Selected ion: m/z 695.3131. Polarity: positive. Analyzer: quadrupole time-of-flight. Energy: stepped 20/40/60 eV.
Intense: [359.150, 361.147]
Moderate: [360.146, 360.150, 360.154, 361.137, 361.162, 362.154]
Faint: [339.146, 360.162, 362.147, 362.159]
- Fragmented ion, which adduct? [2M+Na]+
- Which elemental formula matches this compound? C18H25ClN2O2
- Precursor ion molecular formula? C36H50Cl2N4NaO4+
